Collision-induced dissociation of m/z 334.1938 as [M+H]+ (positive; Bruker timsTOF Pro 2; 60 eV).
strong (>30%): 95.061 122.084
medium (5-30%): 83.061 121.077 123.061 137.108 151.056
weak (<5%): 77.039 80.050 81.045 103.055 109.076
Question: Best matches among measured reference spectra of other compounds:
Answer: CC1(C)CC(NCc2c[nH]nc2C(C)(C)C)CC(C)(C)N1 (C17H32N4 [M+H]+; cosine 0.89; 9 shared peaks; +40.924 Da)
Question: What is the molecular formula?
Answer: C18H24FN3O2
Question: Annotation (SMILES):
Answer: O1COCc2cc(F)cc(CCNCc3c[nH]nc3C(C)(C)C)c21
